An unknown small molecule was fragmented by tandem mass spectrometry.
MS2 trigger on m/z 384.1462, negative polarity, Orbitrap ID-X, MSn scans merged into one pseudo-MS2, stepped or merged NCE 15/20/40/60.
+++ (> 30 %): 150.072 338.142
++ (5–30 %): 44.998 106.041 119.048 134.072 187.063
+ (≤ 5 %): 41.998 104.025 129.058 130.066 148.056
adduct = [M+HCOO]-
formula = C18H18FN5O
smiles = c1c(-c2nn(C)cc2C(=O)Nc2ccc(F)c(C3CC3)c2)cnn1C
